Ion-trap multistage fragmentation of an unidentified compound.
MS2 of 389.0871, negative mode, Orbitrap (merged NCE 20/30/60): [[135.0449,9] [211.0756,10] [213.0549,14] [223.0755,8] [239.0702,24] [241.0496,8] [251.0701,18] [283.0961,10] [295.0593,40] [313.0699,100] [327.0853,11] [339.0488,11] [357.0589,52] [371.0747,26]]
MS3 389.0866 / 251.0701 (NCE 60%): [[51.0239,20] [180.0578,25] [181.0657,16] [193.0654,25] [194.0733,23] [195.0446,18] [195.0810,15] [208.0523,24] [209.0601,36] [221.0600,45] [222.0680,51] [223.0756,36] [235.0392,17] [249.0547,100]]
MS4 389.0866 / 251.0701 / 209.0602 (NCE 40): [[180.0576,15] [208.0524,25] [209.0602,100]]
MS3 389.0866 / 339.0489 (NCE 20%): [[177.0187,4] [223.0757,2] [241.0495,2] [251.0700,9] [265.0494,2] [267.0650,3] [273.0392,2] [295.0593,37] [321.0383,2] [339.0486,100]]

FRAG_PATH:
C19H17O9-, minus CH6O2 gives C18H11O7-
Adduct: [M-H]-
Formula: C19H18O9
Smiles: C(OC)c1c(O)c(C(=O)O)c(C)c2c1OC(=O)c1c(C)cc(O)c(CO)c1O2
